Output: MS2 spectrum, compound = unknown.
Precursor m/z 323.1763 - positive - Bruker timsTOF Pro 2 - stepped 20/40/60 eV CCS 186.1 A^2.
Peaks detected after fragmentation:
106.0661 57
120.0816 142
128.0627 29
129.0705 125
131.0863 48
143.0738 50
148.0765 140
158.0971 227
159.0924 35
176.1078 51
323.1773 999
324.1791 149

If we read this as [M+H]+, the neutral should be 323.1763 - 1.0073 = 322.1690 Da.
28 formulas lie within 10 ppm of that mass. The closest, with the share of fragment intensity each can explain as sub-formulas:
C17H23FN2O3 -0.8 ppm, 80%
C20H22N2O2 +2.8 ppm, 80%
C13H19FN8O +7.6 ppm, 80%
Tied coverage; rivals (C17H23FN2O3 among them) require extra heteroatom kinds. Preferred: C20H22N2O2, +2.8 ppm, RDBE 11.
Sub-formulas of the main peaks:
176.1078 C11H14NO+, loss of C9H9NO
159.0924 C10H11N2+, loss of C10H12O2
158.0971 C11H12N+, loss of C9H11NO2
148.0765 C9H10NO+, loss of C11H13NO
143.0738 C10H9N+, loss of C10H14NO2
131.0863 C10H11+, loss of C10H12N2O2
129.0705 C10H9+, loss of C10H14N2O2
120.0816 C8H10N+, loss of C12H13NO2
106.0661 C7H8N+, loss of C13H15NO2
For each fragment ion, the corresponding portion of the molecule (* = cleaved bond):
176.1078 *N1CCC2(C1)OCc1ccccc12
148.0765 *C(=O)CCc1cncc(C)c1
120.0816 *CCc1cncc(C)c1
106.0661 *Cc1cncc(C)c1
Our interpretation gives 3-(5-methylpyridin-3-yl)-1-{3H-spiro[2-benzofuran-1,3'-pyrrolidin]-1'-yl}propan-1-one (C20H22N2O2): Cc1cncc(CCC(=O)N2CCC3(C2)OCc2ccccc23)c1
The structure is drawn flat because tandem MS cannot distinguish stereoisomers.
